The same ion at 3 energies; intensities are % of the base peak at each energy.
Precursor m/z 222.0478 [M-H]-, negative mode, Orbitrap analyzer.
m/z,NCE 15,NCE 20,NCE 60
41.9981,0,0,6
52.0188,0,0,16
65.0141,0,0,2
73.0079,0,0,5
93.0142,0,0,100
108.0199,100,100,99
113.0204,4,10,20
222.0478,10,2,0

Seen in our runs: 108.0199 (C4H2N3O-) tops the low-energy scan, 93.0142 (C6H2F-) tops the high-energy scan.
fragments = 113.0204 C6H3F2-; 108.0199 C4H2N3O-; 93.0142 C6H2F-; 52.0188 C3H2N-
formula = C10H7F2N3O
smiles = O=C(Nc1ccn[nH]1)c1c(F)cccc1F
name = CRAC intermediate 1
